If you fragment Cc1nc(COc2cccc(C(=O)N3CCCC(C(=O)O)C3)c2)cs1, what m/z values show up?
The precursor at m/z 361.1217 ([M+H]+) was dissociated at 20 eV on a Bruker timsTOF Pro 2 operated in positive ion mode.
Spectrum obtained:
faint, up to 5%: 250.054,343.112 [C18H19N2O3S+] | moderate, 5 to 30%: 234.040 | intense, over 30%: 112.022 [C5H6NS+],232.043 [C12H10NO2S+],361.122 [C18H21N2O4S+]
